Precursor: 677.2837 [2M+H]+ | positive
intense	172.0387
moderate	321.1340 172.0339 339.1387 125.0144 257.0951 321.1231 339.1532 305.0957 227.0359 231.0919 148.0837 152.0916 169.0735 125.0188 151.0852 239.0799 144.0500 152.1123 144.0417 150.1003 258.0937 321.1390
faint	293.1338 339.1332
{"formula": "C18H18N4O3", "name": "2-hydroxy-N-[(2S,3S)-2-(1-methyl-1H-pyrazol-5-yl)oxolan-3-yl]quinoline-4-carboxamide", "smiles": "c12ccccc1c(C(=O)NC1CCOC1c1ccnn1C)cc(O)n2", "instrument": "Bruker timsTOF Pro 2", "collision_energy": "60 eV", "ccs": "244.5"}
